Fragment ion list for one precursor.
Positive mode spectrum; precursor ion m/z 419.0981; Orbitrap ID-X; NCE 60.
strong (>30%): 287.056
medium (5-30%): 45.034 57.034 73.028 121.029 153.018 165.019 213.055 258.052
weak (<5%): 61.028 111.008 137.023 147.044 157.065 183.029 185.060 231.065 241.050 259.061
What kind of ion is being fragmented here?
[M+H]+
Neutral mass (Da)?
418.0900
What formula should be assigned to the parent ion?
C20H19O10+
Major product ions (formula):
287.056 C15H11O6+, 73.028 C3H5O2+, 57.034 C3H5O+
Annotate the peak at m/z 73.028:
C3H5O2+
Neutral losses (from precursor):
C5H8O4 (an anhydropentose) to 287.056
What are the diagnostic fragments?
153.018 = flavonoid A-ring RDA ion (1,3A+)
Molecular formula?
C20H18O10
RDBE:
12
What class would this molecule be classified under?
Flavonoid glycosides
NPClassifier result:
Shikimates and Phenylpropanoids; Flavonoids; Flavonols
Predicted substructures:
phenol; alcohol; glycoside; benzene ring
Candidate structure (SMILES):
c1cc(O)ccc1-c1oc2cc(O)cc(O)c2c(=O)c1OC1OCC(O)C(O)C1O
